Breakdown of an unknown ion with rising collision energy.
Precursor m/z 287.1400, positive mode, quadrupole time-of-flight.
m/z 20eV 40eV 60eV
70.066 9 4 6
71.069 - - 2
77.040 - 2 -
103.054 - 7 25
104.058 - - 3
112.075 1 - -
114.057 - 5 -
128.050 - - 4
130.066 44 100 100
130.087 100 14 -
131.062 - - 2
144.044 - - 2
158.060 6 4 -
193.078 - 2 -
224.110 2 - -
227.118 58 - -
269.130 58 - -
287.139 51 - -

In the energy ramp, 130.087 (C6H12NO2+) starts as the base peak and 130.066 (C9H8N+) ends as it.
Q: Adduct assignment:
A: [M+H]+
Q: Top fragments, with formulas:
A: 269.130 C16H17N2O2+, 227.118 C14H15N2O+, 130.087 C6H12NO2+, 130.066 C9H8N+
Q: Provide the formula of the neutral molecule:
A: C16H18N2O3
Q: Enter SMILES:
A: O=C(O)CC1CCCN1C(=O)Cc1c[nH]c2ccccc12
